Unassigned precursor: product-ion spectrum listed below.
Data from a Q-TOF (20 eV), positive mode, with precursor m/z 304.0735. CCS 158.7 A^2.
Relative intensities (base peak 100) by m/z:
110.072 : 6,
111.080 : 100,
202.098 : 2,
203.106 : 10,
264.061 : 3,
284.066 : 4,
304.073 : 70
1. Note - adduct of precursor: [M+H]+
2. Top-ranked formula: C12H12F3N3OS
3. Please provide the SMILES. C(F)(F)(F)Sc1ccccc1OCc1nnc(C)n1C
